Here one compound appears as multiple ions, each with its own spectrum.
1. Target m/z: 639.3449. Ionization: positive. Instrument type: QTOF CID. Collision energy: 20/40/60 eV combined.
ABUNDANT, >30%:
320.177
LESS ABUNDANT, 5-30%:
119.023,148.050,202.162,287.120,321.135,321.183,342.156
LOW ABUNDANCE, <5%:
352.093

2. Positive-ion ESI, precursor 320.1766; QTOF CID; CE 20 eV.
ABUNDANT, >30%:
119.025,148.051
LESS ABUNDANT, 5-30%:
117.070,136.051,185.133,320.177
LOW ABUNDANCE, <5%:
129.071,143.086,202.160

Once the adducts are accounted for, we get 319.1688 from 639.3449 as [2M+H]+; 319.1693 from 320.1766 as [M+H]+.
Determine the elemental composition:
C20H21N3O
Peak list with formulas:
from the [2M+H]+ precursor, 320.177 C20H22N3O+, 287.120 C19H15N2O+, 148.050 C7H6N3O+, 119.023 C6H3N2O+
Structure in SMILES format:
C(#N)c1cc(C(=O)N2CC3(CCCCC3)C2c2ccccc2)c[nH]1
